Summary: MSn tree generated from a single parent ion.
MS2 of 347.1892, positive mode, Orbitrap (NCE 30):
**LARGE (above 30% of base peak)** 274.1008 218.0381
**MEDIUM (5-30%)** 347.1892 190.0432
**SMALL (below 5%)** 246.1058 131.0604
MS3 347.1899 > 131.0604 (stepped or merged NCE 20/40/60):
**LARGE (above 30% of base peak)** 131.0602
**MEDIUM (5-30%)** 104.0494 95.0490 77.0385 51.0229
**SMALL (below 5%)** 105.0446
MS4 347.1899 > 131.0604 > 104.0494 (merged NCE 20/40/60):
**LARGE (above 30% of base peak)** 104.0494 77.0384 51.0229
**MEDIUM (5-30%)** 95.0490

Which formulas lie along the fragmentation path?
C18H27N4OS+ -(C10H20N2OS)-> C8H7N2+ -(CHN)-> C7H6N+
1. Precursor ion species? [M+H]+
2. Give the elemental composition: C18H26N4OS
3. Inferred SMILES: c1cccc2nc(SCC(=O)NC(C)CC)nc(NCCCC)c12
